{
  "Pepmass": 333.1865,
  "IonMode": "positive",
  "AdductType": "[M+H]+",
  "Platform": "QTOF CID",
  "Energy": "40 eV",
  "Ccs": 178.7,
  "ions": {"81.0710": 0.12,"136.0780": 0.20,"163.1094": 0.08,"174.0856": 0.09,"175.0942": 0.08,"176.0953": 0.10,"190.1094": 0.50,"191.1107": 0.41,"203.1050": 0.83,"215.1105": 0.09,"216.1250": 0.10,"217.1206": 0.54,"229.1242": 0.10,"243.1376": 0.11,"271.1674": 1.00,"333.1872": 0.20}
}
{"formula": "C16H24N6S", "name": "1-{6-[3-(ethylsulfanyl)azepan-1-yl]pyrimidin-4-yl}-3-methyl-1H-pyrazol-5-amine", "smiles": "CCSC1CCCCN(c2cc(-n3nc(C)cc3N)ncn2)C1"}
